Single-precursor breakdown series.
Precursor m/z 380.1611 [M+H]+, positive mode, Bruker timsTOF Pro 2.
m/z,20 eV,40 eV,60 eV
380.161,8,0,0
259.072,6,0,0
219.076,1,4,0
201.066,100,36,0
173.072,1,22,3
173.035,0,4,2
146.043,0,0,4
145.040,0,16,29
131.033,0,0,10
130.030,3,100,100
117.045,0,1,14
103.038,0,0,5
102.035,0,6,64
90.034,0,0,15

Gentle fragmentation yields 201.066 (C11H9N2O2+) as the main ion, while stronger fragmentation makes 130.030 (C8H4NO+) the main ion.
Q: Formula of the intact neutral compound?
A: C21H21N3O4
Q: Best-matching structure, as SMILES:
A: CCc1ccccc1NC(=O)COC(=O)c1nn(CC)c(=O)c2ccccc12
